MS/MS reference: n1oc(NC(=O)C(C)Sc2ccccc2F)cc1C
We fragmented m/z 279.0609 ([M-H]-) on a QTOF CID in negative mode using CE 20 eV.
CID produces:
BIG PEAKS, over 30% at m/z 127.002 [C6H4FS-], 279.062 [C13H12FN2O2S-].
MID-SIZE PEAKS, 5 to 30% at m/z 151.051 [C7H7N2O2-], 177.025 [C9H7NOS-], 191.062, 259.055 [C13H11N2O2S-].
SMALL PEAKS, up to 5% at m/z 97.041 [C4H5N2O-], 114.002, 134.007, 162.002 [C8H4NOS-], 176.018 [C9H6NOS-], 218.029, 244.032 [C12H8N2O2S-].
CCS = 163.8
